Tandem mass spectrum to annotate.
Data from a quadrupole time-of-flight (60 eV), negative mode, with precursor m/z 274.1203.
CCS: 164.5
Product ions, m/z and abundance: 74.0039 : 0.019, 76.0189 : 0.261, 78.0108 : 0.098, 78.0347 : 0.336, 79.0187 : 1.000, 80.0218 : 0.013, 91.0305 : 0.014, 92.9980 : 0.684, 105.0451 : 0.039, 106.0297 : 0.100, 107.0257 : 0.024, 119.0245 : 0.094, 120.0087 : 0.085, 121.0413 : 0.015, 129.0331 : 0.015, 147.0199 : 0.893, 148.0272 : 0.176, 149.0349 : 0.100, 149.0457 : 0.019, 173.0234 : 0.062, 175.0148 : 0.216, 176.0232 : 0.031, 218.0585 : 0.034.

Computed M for [M-H]-: 274.1203 + 1.0073 = 275.1276
16 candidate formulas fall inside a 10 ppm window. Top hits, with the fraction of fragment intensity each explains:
C11H18FN3O4 -2.0 ppm, 62%
C14H17N3O3 +2.1 ppm, 100%
C12H22NO4P -3.9 ppm, 86%
C9H18ClN7O +5.2 ppm, 92%
C8H18N7O2P +5.9 ppm, 74%
Consensus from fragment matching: C14H17N3O3 (+2.1 ppm error, RDBE 8).
Interpreting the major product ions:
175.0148 C8H3N2O3-, loss of C6H13N
149.0349 C7H5N2O2-, loss of C7H11NO
147.0199 C7H3N2O2-, loss of C7H13NO
79.0187 C5H3O-, loss of C9H13N3O2
78.0347 C5H4N-, loss of C9H12N2O3
Putative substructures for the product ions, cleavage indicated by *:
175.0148 *C(=O)c1c(C)oc2nc[nH]c(=O)c12
149.0349 *c1c(C)oc2nc[nH]c(=O)c12
147.0199 *c1c(C)oc2nc[nH]c(=O)c12
Match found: C14H17N3O3 / Cc1oc2nc[nH]c(=O)c2c1C(=O)NC(C)CC1CC1
